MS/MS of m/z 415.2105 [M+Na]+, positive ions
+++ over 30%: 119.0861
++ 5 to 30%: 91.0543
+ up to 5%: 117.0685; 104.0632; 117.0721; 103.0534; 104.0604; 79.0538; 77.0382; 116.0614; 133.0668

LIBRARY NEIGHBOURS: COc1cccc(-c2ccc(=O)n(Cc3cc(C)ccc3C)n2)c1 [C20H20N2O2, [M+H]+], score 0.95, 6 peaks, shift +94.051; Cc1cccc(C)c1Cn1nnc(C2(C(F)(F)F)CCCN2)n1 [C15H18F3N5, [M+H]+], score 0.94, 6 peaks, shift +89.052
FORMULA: C23H28N4O2
FRAGMENTS: 119.0861 C9H11+; 104.0632 C8H8+; 91.0543 C7H7+
DIAGNOSTIC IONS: 91.0543 = benzyl/tropylium
SMILES: C1CC(NC(=O)N2Cc3ccc(OC)cc3C3(CC3)C2)CCN1c1ccccn1
INSTRUMENT: Bruker timsTOF Pro 2
COLLISION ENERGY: 60 eV
CCS: 201.4
